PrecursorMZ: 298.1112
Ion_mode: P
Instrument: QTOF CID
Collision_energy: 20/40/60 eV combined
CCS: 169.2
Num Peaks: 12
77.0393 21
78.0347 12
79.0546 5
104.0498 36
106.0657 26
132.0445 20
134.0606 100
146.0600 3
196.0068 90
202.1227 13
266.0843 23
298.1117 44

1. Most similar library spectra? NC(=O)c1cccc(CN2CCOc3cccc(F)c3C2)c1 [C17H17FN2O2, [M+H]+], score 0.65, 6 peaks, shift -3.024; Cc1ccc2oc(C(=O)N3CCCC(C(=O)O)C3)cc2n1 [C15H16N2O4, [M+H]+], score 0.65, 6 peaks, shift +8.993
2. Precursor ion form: [M+H-H2O]+
3. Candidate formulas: C9H20Cl2FN7 (+1.1 ppm), C14H21NO5S (+1.4 ppm), C11H20ClF2N3O3 (-5.2 ppm), C12H18ClF4N3 (+6.2 ppm), C11H25NO5S2 (-9.3 ppm); 43 CHNOPSFCl formulas within 10 ppm
4. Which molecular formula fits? C14H21NO5S
5. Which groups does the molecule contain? carboxylic acid; methoxy; aniline nitrogen; sulfonamide; benzene ring
6. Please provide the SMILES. O=S(=O)(CC(OC)C(C)C)Nc1ccc(C(=O)O)c(C)c1
